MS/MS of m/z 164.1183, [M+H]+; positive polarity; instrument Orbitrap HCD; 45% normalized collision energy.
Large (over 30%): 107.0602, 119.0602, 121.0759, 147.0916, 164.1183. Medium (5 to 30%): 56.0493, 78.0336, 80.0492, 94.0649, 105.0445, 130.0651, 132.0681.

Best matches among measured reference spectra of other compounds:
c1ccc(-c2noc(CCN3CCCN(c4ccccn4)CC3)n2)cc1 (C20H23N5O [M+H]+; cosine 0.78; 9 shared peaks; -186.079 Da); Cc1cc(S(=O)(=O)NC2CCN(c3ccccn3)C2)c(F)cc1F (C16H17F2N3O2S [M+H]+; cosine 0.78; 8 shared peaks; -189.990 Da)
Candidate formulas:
C9H13N3 (+0.5 ppm)
Which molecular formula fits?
C9H13N3
Formula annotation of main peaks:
147.0916 C9H11N2+; 119.0602 C7H7N2+; 107.0602 C6H7N2+
SMILES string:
NC1CCN(c2cccnc2)C1
